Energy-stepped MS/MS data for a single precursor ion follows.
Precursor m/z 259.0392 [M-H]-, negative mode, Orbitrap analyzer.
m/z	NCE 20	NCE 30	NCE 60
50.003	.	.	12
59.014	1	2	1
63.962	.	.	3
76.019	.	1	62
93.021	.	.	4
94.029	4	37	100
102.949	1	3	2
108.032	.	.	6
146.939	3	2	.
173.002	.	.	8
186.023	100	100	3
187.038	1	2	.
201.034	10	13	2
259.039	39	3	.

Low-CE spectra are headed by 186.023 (C7H8NO3S-); high-CE spectra are headed by 94.029 (C5H4NO-).
FRAGMENTS	201.034 C7H9N2O3S-, 186.023 C7H8NO3S-, 94.029 C5H4NO-, 76.019 C5H2N-
FORMULA	C9H12N2O5S
SMILES	CCOc1ccc(S(=O)(=O)NCC(=O)O)cn1
